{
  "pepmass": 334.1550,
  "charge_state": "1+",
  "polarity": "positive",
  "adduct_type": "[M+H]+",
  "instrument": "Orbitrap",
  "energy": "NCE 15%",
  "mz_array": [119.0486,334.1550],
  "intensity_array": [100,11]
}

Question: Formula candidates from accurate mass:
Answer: C20H19N3O2 (0.0 ppm), C12H23N5O4S (+1.9 ppm), C15H20ClN7 (+2.6 ppm), C11H25ClFN3O5 (+3.1 ppm), C8H22F2N7O3P (-3.8 ppm); 23 CHNOPSFCl formulas within 5 ppm
Question: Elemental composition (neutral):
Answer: C20H19N3O2
Question: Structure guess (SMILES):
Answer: c1cccc(NC(=O)c2ccccc2C)c1Cc1nc(C2CC2)no1
